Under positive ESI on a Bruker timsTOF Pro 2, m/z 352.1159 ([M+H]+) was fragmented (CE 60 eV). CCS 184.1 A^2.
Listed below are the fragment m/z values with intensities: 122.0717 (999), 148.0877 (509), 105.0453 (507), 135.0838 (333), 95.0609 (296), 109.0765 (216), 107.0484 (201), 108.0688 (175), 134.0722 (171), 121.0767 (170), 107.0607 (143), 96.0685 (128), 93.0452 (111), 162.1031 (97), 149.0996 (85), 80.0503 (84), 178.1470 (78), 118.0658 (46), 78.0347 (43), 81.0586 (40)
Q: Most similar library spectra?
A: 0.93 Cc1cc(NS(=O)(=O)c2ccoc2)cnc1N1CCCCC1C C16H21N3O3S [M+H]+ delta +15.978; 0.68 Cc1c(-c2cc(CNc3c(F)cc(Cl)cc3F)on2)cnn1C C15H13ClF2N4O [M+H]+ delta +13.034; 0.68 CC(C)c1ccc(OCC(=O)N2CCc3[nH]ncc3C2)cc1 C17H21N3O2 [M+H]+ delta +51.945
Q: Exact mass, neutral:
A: 351.1075
Q: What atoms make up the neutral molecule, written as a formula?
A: C16H21N3O2S2
Q: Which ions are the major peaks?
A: 148.0877 C8H10N3+, 122.0717 C6H8N3+, 105.0453 C6H5N2+
Q: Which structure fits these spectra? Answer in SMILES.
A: Cc1cc(NS(=O)(=O)c2ccsc2)cnc1N1CCCCC1C
